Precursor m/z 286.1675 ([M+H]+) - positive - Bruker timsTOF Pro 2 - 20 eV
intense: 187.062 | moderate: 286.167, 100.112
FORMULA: C15H19N5O
FRAGMENTS: 187.062 C9H7N4O+, 100.112 C6H14N+
SMILES: CC1CCCN(C(=O)Nc2ccc(-n3cccn3)nc2)C1
